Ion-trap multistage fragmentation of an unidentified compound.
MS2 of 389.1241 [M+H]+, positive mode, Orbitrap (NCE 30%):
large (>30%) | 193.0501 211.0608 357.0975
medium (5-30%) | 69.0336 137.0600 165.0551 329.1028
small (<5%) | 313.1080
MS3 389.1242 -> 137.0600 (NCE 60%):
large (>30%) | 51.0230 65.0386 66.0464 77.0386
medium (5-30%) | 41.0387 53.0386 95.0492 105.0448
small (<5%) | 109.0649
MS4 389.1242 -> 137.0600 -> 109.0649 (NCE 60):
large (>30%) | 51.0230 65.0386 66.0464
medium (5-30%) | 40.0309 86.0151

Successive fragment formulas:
C20H21O8+ -(C12H12O6)-> C8H9O2+ -(CO)-> C7H9O+
Neutral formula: C20H20O8. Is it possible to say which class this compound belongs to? Organooxygen compounds / Carbonyl compounds. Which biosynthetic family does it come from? Polyketides > Cyclic polyketides. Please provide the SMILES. CC=Cc1occ(C(=O)c2c(OC)cc(OC)cc2C(=O)OC)c(=O)c1OC. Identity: 3-O-methylfunicone. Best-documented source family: Trichocomaceae.
